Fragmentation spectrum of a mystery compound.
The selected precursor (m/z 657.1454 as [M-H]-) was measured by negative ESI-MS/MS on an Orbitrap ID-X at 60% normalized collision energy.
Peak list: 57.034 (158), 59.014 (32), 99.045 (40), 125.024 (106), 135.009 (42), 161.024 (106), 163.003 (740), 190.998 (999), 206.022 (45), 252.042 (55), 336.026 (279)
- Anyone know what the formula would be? C31H30O16
- Best-matching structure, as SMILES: COc1cc2cc(Oc3ccc4ccc(=O)oc4c3)c(=O)oc2cc1OC1OC(COC(=O)CC(C)(O)CC(=O)O)C(O)C(O)C1O
- Molecule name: HY-N8128
- Which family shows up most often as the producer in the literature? Thymelaeaceae
